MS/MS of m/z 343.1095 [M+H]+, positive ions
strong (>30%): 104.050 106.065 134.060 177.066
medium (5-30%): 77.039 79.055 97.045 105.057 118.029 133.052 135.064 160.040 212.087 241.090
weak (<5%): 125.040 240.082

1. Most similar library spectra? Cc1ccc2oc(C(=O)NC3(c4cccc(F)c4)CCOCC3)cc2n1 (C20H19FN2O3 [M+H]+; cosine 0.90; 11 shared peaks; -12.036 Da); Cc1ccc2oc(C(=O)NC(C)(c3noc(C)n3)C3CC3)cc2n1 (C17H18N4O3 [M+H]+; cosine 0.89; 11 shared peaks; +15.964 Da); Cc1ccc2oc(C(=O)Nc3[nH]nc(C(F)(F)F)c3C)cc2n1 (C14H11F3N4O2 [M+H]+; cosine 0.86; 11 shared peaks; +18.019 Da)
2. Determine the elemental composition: C18H15FN2O4
3. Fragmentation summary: 177.066 C9H9N2O2+, 134.060 C8H8NO+, 133.052 C8H7NO+, 106.065 C7H8N+, 105.057 C7H7N+, 104.050 C7H6N+, 79.055 C6H7+, 77.039 C6H5+
4. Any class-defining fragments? 77.039 = phenyl
5. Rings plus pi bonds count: 12
6. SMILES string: Fc1ccc(C(CC(=O)O)NC(=O)c2cc3nc(C)ccc3o2)cc1
7. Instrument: Bruker timsTOF Pro 2
8. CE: 60 eV
9. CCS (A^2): 187.9
